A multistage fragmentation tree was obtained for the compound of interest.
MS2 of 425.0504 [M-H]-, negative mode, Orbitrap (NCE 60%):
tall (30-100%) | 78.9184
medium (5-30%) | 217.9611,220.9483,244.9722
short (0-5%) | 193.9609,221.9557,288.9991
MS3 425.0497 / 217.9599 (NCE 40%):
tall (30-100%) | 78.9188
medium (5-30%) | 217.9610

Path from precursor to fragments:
C21H18BrN2O3-, minus C11H13NO3 gives C10H5BrN-
formula	C21H19BrN2O3
smiles	O=C(c1c[nH]c2ccc(Br)cc12)C1CCCN1C(=O)OCc1ccccc1
